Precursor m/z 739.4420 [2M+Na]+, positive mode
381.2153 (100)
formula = C21H30N2O3
instrument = Bruker timsTOF Pro 2
collision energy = stepped 20/40/60 eV
ccs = 289.3
